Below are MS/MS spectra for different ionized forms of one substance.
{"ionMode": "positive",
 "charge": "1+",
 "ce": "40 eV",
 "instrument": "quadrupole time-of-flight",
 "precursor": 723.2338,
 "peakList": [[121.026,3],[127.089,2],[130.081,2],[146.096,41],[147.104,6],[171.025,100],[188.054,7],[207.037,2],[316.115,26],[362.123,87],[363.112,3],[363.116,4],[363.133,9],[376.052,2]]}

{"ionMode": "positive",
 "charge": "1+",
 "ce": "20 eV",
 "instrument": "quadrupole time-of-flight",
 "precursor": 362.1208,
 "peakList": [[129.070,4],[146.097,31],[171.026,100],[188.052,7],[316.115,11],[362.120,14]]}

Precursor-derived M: 361.1133 from 723.2338 as [2M+H]+, 361.1135 from 362.1208 as [M+H]+.
1. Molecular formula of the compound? C19H17F2NO4
2. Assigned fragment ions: from the [2M+H]+ precursor, 171.025 C8H5F2O2+; 147.104 C10H13N+; 146.096 C10H12N+
3. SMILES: O=C(O)C1CCC(c2ccccc2)N1C(=O)c1ccc(OC(F)F)cc1
